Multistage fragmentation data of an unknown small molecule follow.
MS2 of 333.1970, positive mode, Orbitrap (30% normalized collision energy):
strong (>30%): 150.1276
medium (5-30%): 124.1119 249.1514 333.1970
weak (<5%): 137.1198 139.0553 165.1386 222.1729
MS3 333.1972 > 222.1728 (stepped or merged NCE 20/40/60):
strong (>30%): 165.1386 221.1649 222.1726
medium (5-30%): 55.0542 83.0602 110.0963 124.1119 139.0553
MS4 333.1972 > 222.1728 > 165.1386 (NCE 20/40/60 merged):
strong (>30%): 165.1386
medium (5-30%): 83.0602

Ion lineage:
C19H26FN2O2+ -(C6H4FO)-> C13H22N2O+ -(C3H5O)-> C10H17N2+
Adduct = [M+H]+
Formula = C19H25FN2O2
Smiles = c1ccc(F)c(OC(C)C(=O)N2CC(N3CC4CCCC4C3)C2)c1
